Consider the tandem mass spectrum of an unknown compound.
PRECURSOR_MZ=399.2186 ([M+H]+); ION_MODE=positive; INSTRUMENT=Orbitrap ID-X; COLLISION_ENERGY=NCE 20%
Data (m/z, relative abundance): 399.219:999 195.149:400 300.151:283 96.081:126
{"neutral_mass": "398.2118", "formula": "C22H27FN4O2", "rdbe": "11", "groups": "amide, tertiary amine, benzene ring, pyridine, piperidine, pyrrolidine, aryl fluoride", "smiles": "CN(C(=O)c1cc2cccnc2cc1F)C1CCN(CC(=O)N2CCCC2)CC1"}
